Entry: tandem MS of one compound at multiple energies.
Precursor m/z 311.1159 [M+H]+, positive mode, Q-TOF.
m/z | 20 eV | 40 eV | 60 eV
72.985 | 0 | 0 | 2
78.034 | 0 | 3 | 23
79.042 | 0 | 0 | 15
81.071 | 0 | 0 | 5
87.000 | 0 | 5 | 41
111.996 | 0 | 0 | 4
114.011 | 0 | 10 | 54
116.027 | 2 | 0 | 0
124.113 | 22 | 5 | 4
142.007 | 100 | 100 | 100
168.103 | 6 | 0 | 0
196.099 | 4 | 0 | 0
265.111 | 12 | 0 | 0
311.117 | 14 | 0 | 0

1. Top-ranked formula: C15H19ClN2O3
2. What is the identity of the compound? 1-(4-chloro-1-methyl-1H-pyrrole-2-carbonyl)-octahydro-1H-indole-2-carboxylic acid
3. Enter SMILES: Cn1cc(Cl)cc1C(=O)N1C(C(=O)O)CC2CCCCC21
